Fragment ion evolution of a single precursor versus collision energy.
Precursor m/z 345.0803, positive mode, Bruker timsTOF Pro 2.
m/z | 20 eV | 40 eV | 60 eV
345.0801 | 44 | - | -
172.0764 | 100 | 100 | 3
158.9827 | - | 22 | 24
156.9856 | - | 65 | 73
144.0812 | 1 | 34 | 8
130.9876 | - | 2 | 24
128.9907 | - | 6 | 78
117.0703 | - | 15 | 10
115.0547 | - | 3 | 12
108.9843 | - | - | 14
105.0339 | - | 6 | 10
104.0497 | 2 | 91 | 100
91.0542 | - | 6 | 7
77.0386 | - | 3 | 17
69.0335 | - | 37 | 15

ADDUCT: [M+H]+
FORMULA: C18H14ClFN2O2
NAME: 3-chloro-2-fluoro-N-[2-(2-phenyl-1,3-oxazol-4-yl)ethyl]benzamide
SMILES: O=C(NCCc1coc(-c2ccccc2)n1)c1cccc(Cl)c1F
